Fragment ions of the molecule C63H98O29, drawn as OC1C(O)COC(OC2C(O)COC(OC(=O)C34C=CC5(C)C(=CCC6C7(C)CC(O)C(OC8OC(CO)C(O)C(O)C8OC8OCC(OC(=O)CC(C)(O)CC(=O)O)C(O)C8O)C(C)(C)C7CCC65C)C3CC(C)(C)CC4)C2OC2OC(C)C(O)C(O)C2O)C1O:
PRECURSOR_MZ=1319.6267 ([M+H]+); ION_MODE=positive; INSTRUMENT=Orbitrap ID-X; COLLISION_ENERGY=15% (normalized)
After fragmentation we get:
97.028 | 0.33 (C5H5O2+); 111.044 | 0.98 (C6H7O2+); 175.060 | 0.33 (C7H11O5+); 225.077 | 0.32; 259.082 | 0.49 (C11H15O7+); 277.092 | 0.80 (C11H17O8+); 369.120 | 0.22; 387.129 | 0.73; 405.140 | 1.00 (C17H25O11+); 471.347 | 0.27; 537.180 | 0.19 (C22H33O15+); 549.181 | 0.30
